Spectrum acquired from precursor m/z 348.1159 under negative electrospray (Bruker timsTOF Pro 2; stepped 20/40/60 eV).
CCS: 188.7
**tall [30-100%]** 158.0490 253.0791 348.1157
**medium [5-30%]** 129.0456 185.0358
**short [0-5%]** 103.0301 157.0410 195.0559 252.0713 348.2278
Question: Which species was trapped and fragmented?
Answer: [M-H]-
Question: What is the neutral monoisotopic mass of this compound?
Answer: 349.1227
Question: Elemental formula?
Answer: C20H16FN3O2
Question: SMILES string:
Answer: N#CCCCC(=O)Nc1ccc(Oc2ccc(F)cc2)c2ccncc12
